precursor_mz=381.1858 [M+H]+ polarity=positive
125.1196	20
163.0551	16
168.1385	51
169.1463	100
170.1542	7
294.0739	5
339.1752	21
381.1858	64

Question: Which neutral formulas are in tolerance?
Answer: C15H27F2N4O3P (-0.9 ppm), C27H24O2 (+2.4 ppm), C21H26F2O4 (-3.7 ppm), C19H28N2O4S (+4.1 ppm); 39 CHNOPSFCl formulas within 5 ppm
Question: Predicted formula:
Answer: C19H28N2O4S
Question: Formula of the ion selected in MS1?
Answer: C19H29N2O4S+
Question: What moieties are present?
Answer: amide, sulfonamide, benzene ring, piperidine
Question: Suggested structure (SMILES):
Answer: CC(=O)Nc1cc(S(=O)(=O)N2CCCC(CC3CCOC3)C2)ccc1C
Question: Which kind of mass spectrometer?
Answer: Orbitrap ID-X
Question: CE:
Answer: 20% (normalized)
